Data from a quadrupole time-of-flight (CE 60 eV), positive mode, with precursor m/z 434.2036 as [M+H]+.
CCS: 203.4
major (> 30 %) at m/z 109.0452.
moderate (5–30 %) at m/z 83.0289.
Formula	C21H28FN5O2S
Diagnostic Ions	109.0452 = fluorobenzyl
Groups	amide, thioether, benzene ring, aryl fluoride
Smiles	O=C(CSc1nnnn1CC1CCCO1)N(Cc1ccc(F)cc1)C1CCCCC1
